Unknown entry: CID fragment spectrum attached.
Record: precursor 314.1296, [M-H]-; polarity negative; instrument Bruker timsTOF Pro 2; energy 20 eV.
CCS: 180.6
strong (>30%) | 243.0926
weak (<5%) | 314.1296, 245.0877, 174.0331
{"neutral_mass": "315.1365", "fragments": "243.0926 C9H15N4O2S-", "formula": "C12H21N5O3S", "groups": "sulfonamide, urea, pyrrolidine, imidazole", "smiles": "C1(NS(=O)(=O)c2cn(C)c(C)n2)CCN(C(=O)NCC)C1"}
